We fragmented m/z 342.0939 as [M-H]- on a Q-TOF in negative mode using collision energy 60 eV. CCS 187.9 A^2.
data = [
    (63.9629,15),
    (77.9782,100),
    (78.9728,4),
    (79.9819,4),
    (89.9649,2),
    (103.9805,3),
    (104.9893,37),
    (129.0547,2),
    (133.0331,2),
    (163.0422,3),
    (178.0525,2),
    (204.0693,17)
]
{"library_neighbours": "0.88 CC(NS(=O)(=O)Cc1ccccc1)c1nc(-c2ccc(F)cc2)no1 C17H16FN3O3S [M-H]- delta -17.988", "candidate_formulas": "C16H22ClNO3S (+0.8 ppm), C16H20Cl2FN3 (-1.9 ppm), C11H16F3N3O6 (+6.0 ppm), C12H22ClNO8 (-6.5 ppm); 78 CHNOPSFCl formulas within 10 ppm", "formula": "C16H22ClNO3S", "fragments": "204.0693 C8H14NO3S-; 163.0422 C6H11O3S-; 104.9893 C2H3NO2S-; 103.9805 C2H2NO2S-; 79.9819 H2NO2S-; 78.9728 HNO2S-; 77.9782 CH2O2S-; 63.9629 O2S-", "smiles": "O=S(=O)(CC1CCOCC1)NC1CC(c2ccc(Cl)cc2)C1"}
